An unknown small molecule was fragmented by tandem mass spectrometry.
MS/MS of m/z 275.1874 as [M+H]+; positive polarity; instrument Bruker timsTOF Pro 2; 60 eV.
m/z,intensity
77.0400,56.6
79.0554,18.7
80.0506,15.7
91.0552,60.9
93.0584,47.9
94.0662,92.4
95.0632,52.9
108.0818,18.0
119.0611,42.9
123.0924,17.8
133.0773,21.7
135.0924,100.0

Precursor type [M+H]+; M(neutral) = 275.1874 - 1.0073 = 274.1801 Da.
For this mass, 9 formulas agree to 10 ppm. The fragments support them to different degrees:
C12H23FN4O2 -1.4 ppm, 59%
C15H22N4O +2.8 ppm, 90%
C8H19FN10 +8.4 ppm, 78%
The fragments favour C15H22N4O (+2.8 ppm; RDBE 7).
Subformula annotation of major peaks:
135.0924 C8H11N2+, loss of C7H12N2O
119.0611 C7H7N2+, loss of C8H16N2O
95.0632 C5H7N2+, loss of C10H16N2O
94.0662 C6H8N+, loss of C9H15N3O
93.0584 C6H7N+, loss of C9H16N3O
91.0552 C7H7+, loss of C8H16N4O
77.0400 C6H5+, loss of C9H18N4O
Substructures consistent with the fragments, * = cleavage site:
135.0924 *Cc1cc(C2CC2)nn1C
119.0611 *c1cc(C2CC2)nn1C
95.0632 *Cc1cc(*)nn1C
94.0662 *C1CC(N)C2CC12
The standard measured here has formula C15H22N4O and structure Cn1nc(C2CC2)cc1CNC(=O)C1CC(N)C2CC12.
